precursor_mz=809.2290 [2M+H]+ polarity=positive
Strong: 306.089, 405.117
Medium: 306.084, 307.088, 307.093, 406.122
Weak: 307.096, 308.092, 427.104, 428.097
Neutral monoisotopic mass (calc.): 404.1096
Molecular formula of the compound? C19H15F3N4O3
Substructure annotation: amide, benzene ring, trifluoromethyl
2D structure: Cn1nc(C(=O)Nc2ccccc2C(=O)NCC(F)(F)F)c2ccccc2c1=O
Which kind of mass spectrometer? Bruker timsTOF Pro 2
Energy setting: 20 eV
CCS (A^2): 261.4
